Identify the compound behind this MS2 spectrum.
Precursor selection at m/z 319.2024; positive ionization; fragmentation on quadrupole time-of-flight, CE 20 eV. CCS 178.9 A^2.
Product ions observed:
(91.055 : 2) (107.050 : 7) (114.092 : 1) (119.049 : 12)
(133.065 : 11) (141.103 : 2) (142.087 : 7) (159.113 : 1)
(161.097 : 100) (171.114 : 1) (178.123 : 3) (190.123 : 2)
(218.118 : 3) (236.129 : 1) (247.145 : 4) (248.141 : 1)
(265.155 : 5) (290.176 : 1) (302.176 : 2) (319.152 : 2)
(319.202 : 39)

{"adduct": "[M+H]+", "formula": "C18H26N2O3", "smiles": "NCC1(C(=O)NCc2ccccc2OC2CCC2)CCOCC1"}
